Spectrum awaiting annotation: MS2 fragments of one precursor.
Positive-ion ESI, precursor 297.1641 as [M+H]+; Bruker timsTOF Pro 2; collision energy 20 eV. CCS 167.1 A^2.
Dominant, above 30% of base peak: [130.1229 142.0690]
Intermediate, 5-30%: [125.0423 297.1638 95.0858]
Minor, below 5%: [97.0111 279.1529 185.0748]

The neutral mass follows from [M+H]+ as 297.1641 - 1.0073 = 296.1568 Da.
Exam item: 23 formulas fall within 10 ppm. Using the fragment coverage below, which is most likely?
C12H25FN2O3S -0.6 ppm, 83%
C15H24N2O2S +3.3 ppm, 100%
C12H22F2N2O4 +7.0 ppm, 64%
C8H21FN8OS +8.5 ppm, 99%
C12H20N6O3 -9.7 ppm, 62%
The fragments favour C15H24N2O2S (+3.3 ppm; RDBE 5).
Key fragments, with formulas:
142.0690 C7H12NS+, loss of C8H13NO2
130.1229 C7H16NO+, loss of C8H9NOS
125.0423 C7H9S+, loss of C8H16N2O2
95.0858 C7H11+, loss of C8H14N2O2S
Candidate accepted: CC(CNC(=O)NC1CCCCC1CO)c1ccsc1, C15H24N2O2S.
